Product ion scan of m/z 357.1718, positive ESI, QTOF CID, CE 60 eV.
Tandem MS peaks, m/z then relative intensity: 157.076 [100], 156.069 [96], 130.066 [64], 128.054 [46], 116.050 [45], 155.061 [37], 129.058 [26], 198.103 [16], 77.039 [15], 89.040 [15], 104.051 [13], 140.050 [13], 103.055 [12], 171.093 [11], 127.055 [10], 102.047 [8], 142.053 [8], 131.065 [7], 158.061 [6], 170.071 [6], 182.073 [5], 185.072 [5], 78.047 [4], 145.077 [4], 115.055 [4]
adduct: [M+H]+
formula: C22H20N4O
smiles: CC(C)N(Cc1ccc(C#N)cc1)C(=O)c1cnnc(-c2ccccc2)c1
